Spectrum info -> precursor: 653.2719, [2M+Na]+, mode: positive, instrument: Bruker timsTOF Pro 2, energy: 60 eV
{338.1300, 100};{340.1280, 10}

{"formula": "C17H21N3OS", "precursor_ion": "C34H42N6NaO2S2+"}
